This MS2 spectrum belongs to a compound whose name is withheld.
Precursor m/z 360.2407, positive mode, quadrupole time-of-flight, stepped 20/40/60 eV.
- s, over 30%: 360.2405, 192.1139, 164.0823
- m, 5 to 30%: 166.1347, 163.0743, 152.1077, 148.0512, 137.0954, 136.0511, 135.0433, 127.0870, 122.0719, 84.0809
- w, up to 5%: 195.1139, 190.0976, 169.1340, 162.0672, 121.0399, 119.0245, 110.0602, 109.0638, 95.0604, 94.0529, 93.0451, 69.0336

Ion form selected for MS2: [M+H]+
Formula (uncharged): C19H29N5O2
Translate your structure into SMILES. CCN(CC)c1ccc(NC(=O)NC2CCN(C(=O)C3CC3)CC2)cn1
